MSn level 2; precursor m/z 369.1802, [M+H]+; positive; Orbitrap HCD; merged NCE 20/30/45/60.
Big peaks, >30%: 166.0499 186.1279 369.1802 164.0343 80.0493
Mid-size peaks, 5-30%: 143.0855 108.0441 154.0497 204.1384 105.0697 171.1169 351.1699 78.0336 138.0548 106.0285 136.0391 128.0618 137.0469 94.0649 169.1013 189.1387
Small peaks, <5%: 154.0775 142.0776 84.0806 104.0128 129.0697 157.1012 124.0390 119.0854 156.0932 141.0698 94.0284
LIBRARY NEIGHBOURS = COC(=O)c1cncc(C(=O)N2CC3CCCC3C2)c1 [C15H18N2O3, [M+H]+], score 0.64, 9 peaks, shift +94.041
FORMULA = C21H24N2O4
SMILES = COC(=O)c1cncc(C(=O)N2CCC(C(O)c3ccccc3C)CC2)c1
